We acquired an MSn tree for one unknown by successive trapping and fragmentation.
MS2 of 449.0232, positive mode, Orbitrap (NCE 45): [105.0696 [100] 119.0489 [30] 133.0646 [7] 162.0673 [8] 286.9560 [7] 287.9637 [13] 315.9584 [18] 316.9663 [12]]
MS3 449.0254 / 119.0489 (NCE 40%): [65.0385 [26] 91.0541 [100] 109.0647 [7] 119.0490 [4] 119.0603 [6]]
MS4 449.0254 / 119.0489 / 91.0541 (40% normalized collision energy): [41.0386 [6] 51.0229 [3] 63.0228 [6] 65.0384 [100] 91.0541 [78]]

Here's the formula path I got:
C20H18IO4+, minus C12H11IO3 gives C8H7O+, minus CO gives C7H7+
Adduct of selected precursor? [M+H]+
What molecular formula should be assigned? C20H17IO4
In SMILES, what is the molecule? Cc1ccc(C(=O)COc2ccc3c(C)c(C)c(=O)oc3c2I)cc1
Identified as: 8-iodo-3,4-dimethyl-7-[2-(4-methylphenyl)-2-oxoethoxy]-2H-chromen-2-one
